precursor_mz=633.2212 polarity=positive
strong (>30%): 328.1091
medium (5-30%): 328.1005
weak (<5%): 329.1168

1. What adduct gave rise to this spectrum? [2M+Na]+
2. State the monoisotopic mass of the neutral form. 305.1164
3. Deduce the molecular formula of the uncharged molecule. C18H15N3O2
4. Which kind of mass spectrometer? Bruker timsTOF Pro 2
5. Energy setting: 40 eV
6. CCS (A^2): 252.9
